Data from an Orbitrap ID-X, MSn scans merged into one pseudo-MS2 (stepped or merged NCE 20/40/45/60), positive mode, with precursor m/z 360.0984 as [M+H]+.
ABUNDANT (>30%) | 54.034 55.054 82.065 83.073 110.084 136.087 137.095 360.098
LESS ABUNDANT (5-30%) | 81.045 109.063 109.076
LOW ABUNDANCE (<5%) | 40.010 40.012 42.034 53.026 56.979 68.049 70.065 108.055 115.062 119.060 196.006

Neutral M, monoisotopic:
359.0915
Main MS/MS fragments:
137.095 C7H11N3+; 136.087 C7H10N3+; 110.084 C6H10N2+
Peak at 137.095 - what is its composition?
C7H11N3+
From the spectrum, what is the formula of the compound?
C15H16F3N3O2S
SMILES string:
O=S(=O)(Nc1cnn2c1CCCC2)c1ccc(CC(F)(F)F)cc1
